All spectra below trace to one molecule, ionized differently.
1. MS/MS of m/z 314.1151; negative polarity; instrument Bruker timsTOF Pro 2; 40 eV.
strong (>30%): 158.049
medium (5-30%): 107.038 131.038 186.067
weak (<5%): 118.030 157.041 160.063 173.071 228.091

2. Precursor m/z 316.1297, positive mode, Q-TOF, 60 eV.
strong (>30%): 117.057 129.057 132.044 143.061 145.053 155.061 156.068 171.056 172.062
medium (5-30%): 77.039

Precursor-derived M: 315.1224 from 314.1151 as [M-H]-, 315.1224 from 316.1297 as [M+H]+.
Q: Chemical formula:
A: C16H17N3O4
Q: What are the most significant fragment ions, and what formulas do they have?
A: from the [M+H]+ precursor, 171.056 C10H7N2O+; 156.068 C10H8N2+; 155.061 C10H7N2+; 143.061 C9H7N2+; 77.039 C6H5+
Q: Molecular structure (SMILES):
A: COc1ccc(-n2ccc(CNC(=O)C3CC3C(=O)O)n2)cc1
